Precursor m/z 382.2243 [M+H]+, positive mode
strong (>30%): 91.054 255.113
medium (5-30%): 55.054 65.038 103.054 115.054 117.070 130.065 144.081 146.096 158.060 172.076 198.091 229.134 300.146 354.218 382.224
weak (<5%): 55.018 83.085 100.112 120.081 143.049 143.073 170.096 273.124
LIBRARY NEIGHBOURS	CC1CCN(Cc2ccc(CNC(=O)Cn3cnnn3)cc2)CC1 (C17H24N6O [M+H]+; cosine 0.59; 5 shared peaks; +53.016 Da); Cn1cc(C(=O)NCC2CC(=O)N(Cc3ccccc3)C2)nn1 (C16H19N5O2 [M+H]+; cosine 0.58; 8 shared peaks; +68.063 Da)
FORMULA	C21H27N5O2
FRAGMENTS	172.076 C11H10NO+; 144.081 C10H10N+; 130.065 C9H8N+; 115.054 C9H7+; 91.054 C7H7+
RDBE	11
SMILES	O=C(NC1CCCCC1)c1cn(CC2CC(=O)N(Cc3ccccc3)C2)nn1
INSTRUMENT	Orbitrap ID-X, MSn scans merged into one pseudo-MS2
COLLISION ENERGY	merged NCE 20/30/40/60
